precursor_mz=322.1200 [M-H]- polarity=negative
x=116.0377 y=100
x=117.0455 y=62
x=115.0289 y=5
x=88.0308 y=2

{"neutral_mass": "323.1270", "formula": "C18H17N3O3", "rdbe": "12", "smiles": "CC(Cc1ccc(NC(=O)c2ccc3[nH]ncc3c2)cc1)C(=O)O", "instrument": "Bruker timsTOF Pro 2", "collision_energy": "60 eV", "ccs": "167.3"}
